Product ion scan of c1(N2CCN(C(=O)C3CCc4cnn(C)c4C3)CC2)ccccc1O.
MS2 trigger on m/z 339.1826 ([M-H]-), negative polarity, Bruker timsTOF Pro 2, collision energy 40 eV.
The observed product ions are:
strong (>30%): 134.0613 [C8H8NO-] 177.1033 [C10H13N2O-] 178.0995 [C9H12N3O-]
medium (5-30%): 107.0401 108.0455 [C6H6NO-] 118.0296 [C7H4NO-] 132.0455 [C8H6NO-] 339.1829 [C19H23N4O2-]
